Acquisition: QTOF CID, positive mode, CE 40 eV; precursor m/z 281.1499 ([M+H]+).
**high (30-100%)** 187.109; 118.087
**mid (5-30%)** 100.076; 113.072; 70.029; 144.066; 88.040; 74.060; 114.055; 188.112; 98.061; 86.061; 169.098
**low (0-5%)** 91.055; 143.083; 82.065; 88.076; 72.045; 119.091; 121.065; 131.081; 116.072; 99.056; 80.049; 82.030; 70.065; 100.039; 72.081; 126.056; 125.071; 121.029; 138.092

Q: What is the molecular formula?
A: C14H20N2O4
Q: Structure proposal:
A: c1ccccc1OCCNC(=O)N1CCOC(CO)C1
